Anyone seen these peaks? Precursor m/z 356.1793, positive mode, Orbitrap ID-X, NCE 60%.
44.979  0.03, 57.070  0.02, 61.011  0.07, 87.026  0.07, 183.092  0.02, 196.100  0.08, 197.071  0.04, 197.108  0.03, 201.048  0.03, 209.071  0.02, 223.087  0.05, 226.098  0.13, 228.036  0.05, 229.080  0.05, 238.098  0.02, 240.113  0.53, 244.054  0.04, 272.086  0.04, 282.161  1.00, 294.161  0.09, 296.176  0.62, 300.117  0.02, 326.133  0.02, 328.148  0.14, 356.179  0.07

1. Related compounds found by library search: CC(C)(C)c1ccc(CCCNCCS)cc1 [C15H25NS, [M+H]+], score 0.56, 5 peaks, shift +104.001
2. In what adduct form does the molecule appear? [M+H]+
3. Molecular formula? C20H25N3OS
4. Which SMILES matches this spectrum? CCC(C)NC(=O)c1ccc(-c2ccc(N3CCSCC3)nc2)cc1
5. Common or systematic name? N-(BUTAN-2-YL)-4-[6-(THIOMORPHOLIN-4-YL)PYRIDIN-3-YL]BENZAMIDE
